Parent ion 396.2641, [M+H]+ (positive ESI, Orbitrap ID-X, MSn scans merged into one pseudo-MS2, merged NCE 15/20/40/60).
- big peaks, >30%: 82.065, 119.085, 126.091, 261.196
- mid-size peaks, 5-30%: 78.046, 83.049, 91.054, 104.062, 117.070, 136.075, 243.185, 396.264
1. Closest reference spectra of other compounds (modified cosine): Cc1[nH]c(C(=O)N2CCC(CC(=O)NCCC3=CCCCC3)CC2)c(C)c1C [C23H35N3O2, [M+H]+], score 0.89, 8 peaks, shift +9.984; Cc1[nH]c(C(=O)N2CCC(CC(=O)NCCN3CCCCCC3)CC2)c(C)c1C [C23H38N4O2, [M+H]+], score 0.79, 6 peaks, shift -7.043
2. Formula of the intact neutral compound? C24H33N3O2
3. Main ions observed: 261.196 C16H25N2O+; 126.091 C7H12NO+; 119.085 C9H11+
4. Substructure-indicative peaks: 91.054 = benzyl/tropylium
5. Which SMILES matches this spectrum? CCc1ccc(CNC(=O)CC2CCN(C(=O)c3[nH]c(C)c(C)c3C)CC2)cc1
6. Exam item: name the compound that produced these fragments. N-[(4-ethylphenyl)methyl]-2-[1-(3,4,5-trimethyl-1H-pyrrole-2-carbonyl)piperidin-4-yl]acetamide
